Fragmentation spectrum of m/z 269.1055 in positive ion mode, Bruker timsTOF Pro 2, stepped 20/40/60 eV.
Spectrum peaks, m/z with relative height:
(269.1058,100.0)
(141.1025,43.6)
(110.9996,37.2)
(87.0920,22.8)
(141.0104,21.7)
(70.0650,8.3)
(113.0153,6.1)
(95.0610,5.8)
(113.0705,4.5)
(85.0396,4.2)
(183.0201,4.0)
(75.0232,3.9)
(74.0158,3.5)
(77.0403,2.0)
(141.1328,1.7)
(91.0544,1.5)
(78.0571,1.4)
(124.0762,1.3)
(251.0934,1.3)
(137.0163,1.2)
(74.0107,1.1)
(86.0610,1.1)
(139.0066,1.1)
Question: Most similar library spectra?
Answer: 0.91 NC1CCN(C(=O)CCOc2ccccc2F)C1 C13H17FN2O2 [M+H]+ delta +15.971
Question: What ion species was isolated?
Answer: [M+H]+
Question: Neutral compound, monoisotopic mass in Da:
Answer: 268.0979
Question: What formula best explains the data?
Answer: C13H17ClN2O2
Question: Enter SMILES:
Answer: NC1CCN(C(=O)CCOc2cccc(Cl)c2)C1
